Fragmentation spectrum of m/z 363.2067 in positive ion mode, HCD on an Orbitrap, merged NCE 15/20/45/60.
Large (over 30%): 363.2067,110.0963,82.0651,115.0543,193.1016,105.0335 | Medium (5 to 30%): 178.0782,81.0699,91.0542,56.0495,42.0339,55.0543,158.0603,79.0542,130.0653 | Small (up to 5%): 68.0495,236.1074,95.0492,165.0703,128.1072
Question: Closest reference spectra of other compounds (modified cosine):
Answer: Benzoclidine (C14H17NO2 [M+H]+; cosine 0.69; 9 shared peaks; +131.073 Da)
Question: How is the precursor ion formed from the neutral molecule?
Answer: [M+H]+
Question: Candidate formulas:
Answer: C23H26N2O2 (0.0 ppm), C13H24F2N8O2 (+1.1 ppm), C10H25F3N8O3 (-2.1 ppm), C20H27FN2O3 (-3.2 ppm), C12H28F2N4O6 (+4.8 ppm); 21 CHNOPSFCl formulas within 5 ppm
Question: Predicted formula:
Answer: C23H26N2O2
Question: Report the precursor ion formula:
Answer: C23H27N2O2+
Question: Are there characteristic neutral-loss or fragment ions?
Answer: 91.0542 = benzyl/tropylium
Question: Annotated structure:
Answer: c1cccc2c1C(c1ccccc1)N(C(=O)OC1CN3CCC1CC3)CC2
Question: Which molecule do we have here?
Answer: Solifenacin
